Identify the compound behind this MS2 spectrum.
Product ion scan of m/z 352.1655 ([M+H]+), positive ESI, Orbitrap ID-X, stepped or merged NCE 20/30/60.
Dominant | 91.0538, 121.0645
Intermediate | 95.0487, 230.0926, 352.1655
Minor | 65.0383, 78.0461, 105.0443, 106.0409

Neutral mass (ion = [M+H]+): 352.1655 - 1.0073 = 351.1582 Da.
27 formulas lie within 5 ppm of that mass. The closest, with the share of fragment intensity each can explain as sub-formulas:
C20H21N3O3 -0.2 ppm, 100%
C10H19F2N9O3 +0.9 ppm, 100%
C13H21N9OS -2.1 ppm, 100%
C15H22ClN7O +2.2 ppm, 100%
C14H22N7O2P +2.7 ppm, 100%
Parsimony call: C20H21N3O3 (-0.2 ppm, RDBE 12) beats C10H19F2N9O3, which covers the fragments equally but needs more heteroatom kinds.
Product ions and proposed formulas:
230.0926 C12H12N3O2+, loss of C8H10O
121.0645 C8H9O+, loss of C12H13N3O2
95.0487 C6H7O+, loss of C14H15N3O2
91.0538 C7H7+, loss of C13H15N3O3; benzyl/tropylium
65.0383 C5H5+, loss of C15H17N3O3
Annotated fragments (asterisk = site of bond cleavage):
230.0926 *N(C)C(=O)c1cc(C2CC2)nc2onc(C)c12
121.0645 *Cc1cccc(OC)c1
95.0487 *Oc1cccc(*)c1
91.0538 *Cc1cccc(*)c1
Hence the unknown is COc1cccc(CN(C)C(=O)c2cc(C3CC3)nc3onc(C)c23)c1, corresponding to C20H21N3O3.
